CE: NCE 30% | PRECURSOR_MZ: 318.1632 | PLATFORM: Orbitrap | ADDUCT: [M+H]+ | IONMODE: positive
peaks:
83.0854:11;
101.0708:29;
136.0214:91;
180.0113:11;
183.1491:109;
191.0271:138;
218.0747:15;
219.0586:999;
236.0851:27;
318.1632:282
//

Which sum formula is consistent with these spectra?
C17H23N3OS
Product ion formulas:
219.0586 C11H11N2OS+, 191.0271 C9H7N2OS+, 183.1491 C10H19N2O+, 136.0214 C7H6NS+
Structure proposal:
C1CCCCC1NCCCNC(=O)c1nc2ccccc2s1
Name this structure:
N-[3-(cyclohexylamino)propyl]-1,3-benzothiazole-2-carboxamide
